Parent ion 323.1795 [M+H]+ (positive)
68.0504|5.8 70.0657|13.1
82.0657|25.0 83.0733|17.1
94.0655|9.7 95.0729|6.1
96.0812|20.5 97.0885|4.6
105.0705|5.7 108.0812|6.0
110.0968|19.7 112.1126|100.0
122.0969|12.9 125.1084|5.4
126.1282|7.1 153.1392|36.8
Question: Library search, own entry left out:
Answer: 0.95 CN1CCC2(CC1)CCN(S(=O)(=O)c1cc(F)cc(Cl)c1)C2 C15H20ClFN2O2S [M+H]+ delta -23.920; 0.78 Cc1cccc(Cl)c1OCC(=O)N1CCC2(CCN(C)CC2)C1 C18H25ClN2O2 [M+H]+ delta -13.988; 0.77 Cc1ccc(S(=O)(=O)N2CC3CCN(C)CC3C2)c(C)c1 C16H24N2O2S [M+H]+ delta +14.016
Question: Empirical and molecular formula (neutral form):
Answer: C17H26N2O2S
Question: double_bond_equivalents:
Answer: 6
Question: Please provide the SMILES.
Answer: CCc1ccccc1S(=O)(=O)N1CCC2(CCN(C)CC2)C1
Question: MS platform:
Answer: Bruker timsTOF Pro 2
Question: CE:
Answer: 60 eV
Question: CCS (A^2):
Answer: 181.7
